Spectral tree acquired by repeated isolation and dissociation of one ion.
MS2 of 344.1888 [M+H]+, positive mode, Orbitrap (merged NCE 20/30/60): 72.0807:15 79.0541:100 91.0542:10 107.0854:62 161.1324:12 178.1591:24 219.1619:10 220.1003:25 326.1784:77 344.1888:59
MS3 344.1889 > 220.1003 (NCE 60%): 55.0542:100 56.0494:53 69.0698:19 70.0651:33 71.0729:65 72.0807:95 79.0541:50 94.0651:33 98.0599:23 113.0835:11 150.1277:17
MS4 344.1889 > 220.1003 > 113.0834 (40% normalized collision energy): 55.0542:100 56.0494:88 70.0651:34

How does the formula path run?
C17H30NO4S+ -(C8H12O)-> C9H18NO3S+ -(C3H7O2S)-> C6H11NO+
{"formula": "C17H29NO4S", "smiles": "CC(C)S(=O)(=O)CC(=O)N1CC(C)(C)OC2(CC3CCC2C3)C1"}
